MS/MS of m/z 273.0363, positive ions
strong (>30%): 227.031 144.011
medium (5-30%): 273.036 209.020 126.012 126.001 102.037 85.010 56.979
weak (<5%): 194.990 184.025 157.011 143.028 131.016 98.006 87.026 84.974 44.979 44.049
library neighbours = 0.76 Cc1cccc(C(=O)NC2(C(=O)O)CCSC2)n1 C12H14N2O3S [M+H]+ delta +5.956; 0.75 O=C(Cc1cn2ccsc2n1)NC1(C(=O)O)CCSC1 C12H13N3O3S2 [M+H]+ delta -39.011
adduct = [M+H]+
formula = C10H12N2O3S2
precursor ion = C10H13N2O3S2+
fragments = 227.031 C9H11N2OS2+, 209.020 C9H9N2S2+, 144.011 C5H6NO2S+
smiles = Cc1nc(C(=O)NC2(C(=O)O)CCSC2)cs1
instrument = Orbitrap ID-X
collision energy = NCE 20/30/60 merged
